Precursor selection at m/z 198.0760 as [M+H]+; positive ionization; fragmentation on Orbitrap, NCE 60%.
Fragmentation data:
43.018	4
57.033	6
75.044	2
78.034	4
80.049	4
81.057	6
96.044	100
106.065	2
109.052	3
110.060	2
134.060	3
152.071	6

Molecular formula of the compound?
C9H11NO4
Detected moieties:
carboxylic acid, alcohol, pyridine
Connectivity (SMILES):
CC(O)(Cn1ccccc1=O)C(=O)O
